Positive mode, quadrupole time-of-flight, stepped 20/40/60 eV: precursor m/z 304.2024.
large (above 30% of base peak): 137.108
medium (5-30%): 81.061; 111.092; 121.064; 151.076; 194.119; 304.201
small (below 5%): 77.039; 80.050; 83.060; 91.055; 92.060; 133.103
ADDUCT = [M+H]+
FORMULA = C17H25N3O2
GROUPS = methoxy, secondary amine, benzene ring, pyrazole
SMILES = COc1ccc(OC)c(CNC(C)c2c(C)nn(C)c2C)c1
